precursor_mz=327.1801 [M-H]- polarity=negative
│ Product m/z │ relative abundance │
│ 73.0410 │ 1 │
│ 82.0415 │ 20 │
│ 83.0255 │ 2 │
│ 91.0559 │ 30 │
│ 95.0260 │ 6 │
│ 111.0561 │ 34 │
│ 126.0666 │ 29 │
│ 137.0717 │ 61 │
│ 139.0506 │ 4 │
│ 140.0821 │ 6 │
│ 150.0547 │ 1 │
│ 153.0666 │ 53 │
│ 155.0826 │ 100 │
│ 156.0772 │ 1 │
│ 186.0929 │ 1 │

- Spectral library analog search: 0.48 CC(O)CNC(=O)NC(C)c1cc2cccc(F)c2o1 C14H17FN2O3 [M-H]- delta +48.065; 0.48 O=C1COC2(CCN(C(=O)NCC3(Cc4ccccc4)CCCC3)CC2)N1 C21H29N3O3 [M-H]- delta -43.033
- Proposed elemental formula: C18H24N4O2
- 2D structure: CC(O)Cc1cn(CC(=O)NC(Cc2ccccc2)C2CC2)nn1
- MS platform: Bruker timsTOF Pro 2
- Which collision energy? 40 eV
- CCS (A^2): 185.6
